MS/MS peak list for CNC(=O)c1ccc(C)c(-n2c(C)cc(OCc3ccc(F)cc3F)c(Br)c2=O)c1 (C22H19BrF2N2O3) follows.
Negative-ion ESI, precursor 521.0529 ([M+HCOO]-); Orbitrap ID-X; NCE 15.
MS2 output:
# big peaks (> 30 %)
44.9978	455.0399 [C22H17BrFN2O3-]	475.0463 [C22H18BrF2N2O3-]
# mid-size peaks (5–30 %)
78.9184 [Br-]	349.0182 [C15H14BrN2O3-]	521.0512
# small peaks (≤ 5 %)
348.0097	474.9723
